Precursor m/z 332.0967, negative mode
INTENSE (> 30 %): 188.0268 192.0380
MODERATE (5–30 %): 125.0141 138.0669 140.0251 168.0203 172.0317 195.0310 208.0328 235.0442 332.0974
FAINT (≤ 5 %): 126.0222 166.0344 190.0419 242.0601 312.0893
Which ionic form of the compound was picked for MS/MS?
[M-H]-
Uncharged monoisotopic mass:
333.1037
Which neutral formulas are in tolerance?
C9H21ClFN5O3S (+0.6 ppm), C15H13F2N5O2 (+0.7 ppm), C20H16ClN3 (+2.1 ppm), C10H16FN7O3S (+6.1 ppm), C14H23NO4S2 (-8.6 ppm); 66 CHNOPSFCl formulas within 10 ppm
What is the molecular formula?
C15H13F2N5O2
Peak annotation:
235.0442 C10H5F2N4O-, 168.0203 C9H2N3O-, 138.0669 C6H8N3O-
RDBE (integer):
11
SMILES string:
O=C1CCC(c2noc(-c3cccc4[nH]c(C(F)F)nc34)n2)CN1
What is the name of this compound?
5-{5-[2-(difluoromethyl)-1H-1,3-benzodiazol-4-yl]-1,2,4-oxadiazol-3-yl}piperidin-2-one
Which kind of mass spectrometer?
Bruker timsTOF Pro 2
Energy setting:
40 eV
Collision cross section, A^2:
179.3
